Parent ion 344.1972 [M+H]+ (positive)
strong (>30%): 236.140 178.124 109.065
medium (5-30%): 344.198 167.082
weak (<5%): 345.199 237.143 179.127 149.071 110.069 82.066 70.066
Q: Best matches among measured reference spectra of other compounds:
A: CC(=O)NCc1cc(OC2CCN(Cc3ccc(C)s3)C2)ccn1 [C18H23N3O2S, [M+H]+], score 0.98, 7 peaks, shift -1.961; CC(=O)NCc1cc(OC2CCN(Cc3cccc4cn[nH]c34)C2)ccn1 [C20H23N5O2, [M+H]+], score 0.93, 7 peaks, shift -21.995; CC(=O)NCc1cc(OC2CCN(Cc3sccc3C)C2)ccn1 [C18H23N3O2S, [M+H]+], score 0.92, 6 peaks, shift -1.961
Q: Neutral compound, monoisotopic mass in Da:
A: 343.1896
Q: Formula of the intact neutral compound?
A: C19H25N3O3
Q: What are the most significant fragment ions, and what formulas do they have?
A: 236.140 C12H18N3O2+; 178.124 C11H16NO+; 167.082 C8H11N2O2+; 109.065 C7H9O+
Q: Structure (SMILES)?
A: CCc1ccc(CN2CCC(Oc3ccnc(CNC(C)=O)c3)C2)o1
Q: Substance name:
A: N-{[4-({1-[(5-ethylfuran-2-yl)methyl]pyrrolidin-3-yl}oxy)pyridin-2-yl]methyl}acetamide
Q: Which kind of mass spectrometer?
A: Bruker timsTOF Pro 2
Q: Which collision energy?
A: 20 eV
Q: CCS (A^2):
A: 183.1
